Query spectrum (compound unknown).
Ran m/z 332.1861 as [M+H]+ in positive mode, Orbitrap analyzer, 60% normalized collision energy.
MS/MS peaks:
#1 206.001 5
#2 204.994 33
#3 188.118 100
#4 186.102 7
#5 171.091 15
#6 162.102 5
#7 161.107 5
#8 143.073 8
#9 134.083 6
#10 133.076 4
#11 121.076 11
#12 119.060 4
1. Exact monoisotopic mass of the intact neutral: 331.1797
2. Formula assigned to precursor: C20H22N5+
3. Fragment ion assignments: 188.118 C11H14N3+, 186.102 C11H12N3+, 171.091 C11H11N2+, 134.083 C8H10N2+, 121.076 C7H9N2+
4. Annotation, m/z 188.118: C11H14N3+
5. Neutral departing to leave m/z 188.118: C9H8N2
6. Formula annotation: C20H21N5
7. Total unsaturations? 13
8. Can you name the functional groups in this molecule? aniline nitrogen, benzene ring, pyridine, piperazine
9. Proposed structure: n1nc(C2CC2)ccc1N1CCN(c2ccnc3ccccc23)CC1
